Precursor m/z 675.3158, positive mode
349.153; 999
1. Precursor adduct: [2M+Na]+
2. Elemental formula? C19H22N2O3
3. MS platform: Bruker timsTOF Pro 2
4. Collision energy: 40 eV
5. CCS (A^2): 244.9
